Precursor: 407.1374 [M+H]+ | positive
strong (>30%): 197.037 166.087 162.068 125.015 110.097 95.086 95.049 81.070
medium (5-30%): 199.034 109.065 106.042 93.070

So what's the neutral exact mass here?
406.1295
Formulas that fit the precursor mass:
C12H23N8O4PS (+0.2 ppm), C19H15FN8O2 (-0.2 ppm), C20H23ClN2O5 (+1.4 ppm), C14H23F4N2O5P (+5.1 ppm); 177 CHNOPSFCl formulas within 10 ppm
Candidate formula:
C20H23ClN2O5
Q: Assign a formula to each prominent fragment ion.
197.037 C10H10ClO2+; 166.087 C9H12NO2+; 95.086 C7H11+; 95.049 C6H7O+; 81.070 C6H9+
Proposed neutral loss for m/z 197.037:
C10H14N2O3
Which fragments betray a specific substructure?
125.015 = chlorobenzyl
Common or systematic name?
N-[2-(8-chloro-2,3-dihydro-1,4-benzodioxin-6-yl)ethyl]-2-(1,3-dioxo-octahydro-1H-isoindol-2-yl)acetamide
Can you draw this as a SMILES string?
C(CNC(=O)CN1C(=O)C2CCCCC2C1=O)c1cc(Cl)c2c(c1)OCCO2
Instrument:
Bruker timsTOF Pro 2
Which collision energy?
60 eV
Collision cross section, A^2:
187.3
